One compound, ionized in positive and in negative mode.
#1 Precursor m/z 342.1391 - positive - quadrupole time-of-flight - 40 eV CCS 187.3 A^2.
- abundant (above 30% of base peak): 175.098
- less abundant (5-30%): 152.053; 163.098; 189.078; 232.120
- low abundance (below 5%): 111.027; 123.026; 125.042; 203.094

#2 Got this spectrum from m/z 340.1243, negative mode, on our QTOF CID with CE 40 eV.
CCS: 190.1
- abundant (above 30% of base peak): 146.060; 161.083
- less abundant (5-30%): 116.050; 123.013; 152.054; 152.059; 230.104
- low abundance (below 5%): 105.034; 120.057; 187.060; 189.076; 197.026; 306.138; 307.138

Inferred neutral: 341.1318 from 342.1391 as [M+H]+; 341.1316 from 340.1243 as [M-H]-
FORMULA: C17H19N5OS
FRAGMENTS: from the [M+H]+ precursor, 232.120 C11H14N5O+, 189.078 C9H9N4O+, 175.098 C9H11N4+, 163.098 C8H11N4+, 152.053 C8H10NS+
SMILES: Cc1nn(C)c2ncc(NC(=O)CN3CCc4sccc4C3)cc12
